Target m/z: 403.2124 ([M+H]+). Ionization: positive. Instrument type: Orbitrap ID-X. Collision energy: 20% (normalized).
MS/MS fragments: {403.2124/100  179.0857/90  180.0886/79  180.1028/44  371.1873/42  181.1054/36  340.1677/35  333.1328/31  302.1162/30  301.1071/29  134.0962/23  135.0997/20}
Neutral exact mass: 402.2042
Give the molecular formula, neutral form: C23H30O6
Which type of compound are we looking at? Hydrolyzable tannins
What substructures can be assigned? phenol; methoxy; benzene ring
Can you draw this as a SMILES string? COc1cc2c(c(O)c1OC)-c1c(cc(OC)c(OC)c1OC)CC(C)C(C)C2
Identified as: Schisanhenol
